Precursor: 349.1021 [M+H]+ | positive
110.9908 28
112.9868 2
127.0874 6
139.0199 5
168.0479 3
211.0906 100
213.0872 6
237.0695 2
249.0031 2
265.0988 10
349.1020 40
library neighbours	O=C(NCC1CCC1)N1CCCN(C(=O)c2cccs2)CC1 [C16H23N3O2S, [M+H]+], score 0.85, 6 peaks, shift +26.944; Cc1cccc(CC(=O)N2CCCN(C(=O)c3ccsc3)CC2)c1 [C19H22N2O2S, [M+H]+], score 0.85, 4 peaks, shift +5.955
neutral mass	348.0944
candidate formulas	C17H14F6O (-0.2 ppm), C10H17FN8OS2 (-0.7 ppm), C17H17FN2O3S (+1.2 ppm), C15H19F2O5P (+2.9 ppm); 110 CHNOPSFCl formulas within 10 ppm
formula	C17H17FN2O3S
name	3-fluoro-2-[4-(thiophene-2-carbonyl)-1,4-diazepane-1-carbonyl]phenol
smiles	O=C(c1cccs1)N1CCCN(C(=O)c2c(O)cccc2F)CC1
instrument	Bruker timsTOF Pro 2
collision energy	20 eV
ccs	170.5
